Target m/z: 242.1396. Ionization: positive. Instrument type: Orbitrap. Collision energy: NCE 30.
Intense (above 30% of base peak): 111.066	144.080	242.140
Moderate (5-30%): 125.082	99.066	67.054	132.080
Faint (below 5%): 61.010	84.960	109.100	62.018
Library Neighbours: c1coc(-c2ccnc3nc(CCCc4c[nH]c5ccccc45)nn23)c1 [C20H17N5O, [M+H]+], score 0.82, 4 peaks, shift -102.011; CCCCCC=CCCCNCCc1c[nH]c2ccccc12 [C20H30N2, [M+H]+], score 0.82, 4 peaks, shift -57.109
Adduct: [M+H-H2O]+
Neutral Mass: 259.1420
Candidate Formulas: C13H25NS2 (+0.2 ppm), C8H17F4N5 (+3.4 ppm), C12H21NO5 (+3.5 ppm); 4 CHNOPSFCl formulas within 5 ppm
Formula: C12H21NO5
